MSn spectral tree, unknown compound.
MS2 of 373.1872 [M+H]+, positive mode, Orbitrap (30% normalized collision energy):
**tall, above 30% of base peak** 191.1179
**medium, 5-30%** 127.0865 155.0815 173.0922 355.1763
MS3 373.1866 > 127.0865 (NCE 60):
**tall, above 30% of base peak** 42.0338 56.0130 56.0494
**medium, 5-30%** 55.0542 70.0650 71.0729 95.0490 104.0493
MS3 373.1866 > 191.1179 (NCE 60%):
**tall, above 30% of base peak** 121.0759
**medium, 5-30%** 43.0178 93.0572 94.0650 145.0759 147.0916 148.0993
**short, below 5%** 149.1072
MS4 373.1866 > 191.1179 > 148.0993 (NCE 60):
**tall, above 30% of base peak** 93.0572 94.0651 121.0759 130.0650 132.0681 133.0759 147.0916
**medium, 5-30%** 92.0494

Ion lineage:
C19H25N4O4+ -(C13H14N2O3)-> C6H11N2O+
C19H25N4O4+ -(C8H10N2O3)-> C11H15N2O+ -(C2H3O)-> C9H12N2+
formula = C19H24N4O4
smiles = CCC1(C)NC(=O)N(CC(=O)Nc2ccc3c(c2)CCCN3C(C)=O)C1=O
